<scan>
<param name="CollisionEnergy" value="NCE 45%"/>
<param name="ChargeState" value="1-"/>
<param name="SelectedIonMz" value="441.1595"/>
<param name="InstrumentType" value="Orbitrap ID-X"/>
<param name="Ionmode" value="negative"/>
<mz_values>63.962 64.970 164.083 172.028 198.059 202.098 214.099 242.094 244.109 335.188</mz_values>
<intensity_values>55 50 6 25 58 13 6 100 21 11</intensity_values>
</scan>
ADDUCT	[M-H]-
FORMULA	C22H26N4O4S
SMILES	C1CCN(C(=O)c2cn[nH]c2-c2cc(S(=O)(=O)NCCCc3ccccc3)c(C)o2)C1
NAME	2-METHYL-N-(3-PHENYLPROPYL)-5-[4-(PYRROLIDINE-1-CARBONYL)-1H-PYRAZOL-5-YL]FURAN-3-SULFONAMIDE
